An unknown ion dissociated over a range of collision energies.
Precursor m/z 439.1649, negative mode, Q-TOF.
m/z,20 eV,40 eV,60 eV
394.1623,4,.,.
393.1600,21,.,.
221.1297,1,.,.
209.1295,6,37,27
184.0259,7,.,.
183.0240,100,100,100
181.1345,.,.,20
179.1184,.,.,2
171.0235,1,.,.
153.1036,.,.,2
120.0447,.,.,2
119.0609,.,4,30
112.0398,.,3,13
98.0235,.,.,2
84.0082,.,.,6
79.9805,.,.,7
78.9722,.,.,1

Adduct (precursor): [M+HCOO]-
Annotate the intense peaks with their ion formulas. 393.1600 C18H25N4O4S-, 209.1295 C11H17N2O2-, 181.1345 C10H17N2O-, 119.0609 C7H7N2-, 112.0398 C5H6NO2-
Which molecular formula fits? C18H26N4O4S
Top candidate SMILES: CC1CCCN(C(=O)C2CC(=O)N(c3cccc(S(N)(=O)=O)c3)C2)C1CN
